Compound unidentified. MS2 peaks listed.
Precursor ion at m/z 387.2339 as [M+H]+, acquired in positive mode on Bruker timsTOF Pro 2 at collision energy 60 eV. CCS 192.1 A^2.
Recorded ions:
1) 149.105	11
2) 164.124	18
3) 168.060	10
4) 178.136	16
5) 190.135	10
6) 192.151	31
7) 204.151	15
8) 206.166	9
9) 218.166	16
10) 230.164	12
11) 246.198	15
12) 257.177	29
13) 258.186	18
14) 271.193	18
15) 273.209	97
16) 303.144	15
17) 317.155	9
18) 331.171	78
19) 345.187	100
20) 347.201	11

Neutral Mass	386.2253
Fragments	347.201 C17H27N6S+; 345.187 C17H25N6S+; 331.171 C16H23N6S+
Formula	C20H30N6S
Smiles	CC(C)c1cc(Sc2nnc(C3CCCNC3)n2C2CC2)nc(C(C)C)n1
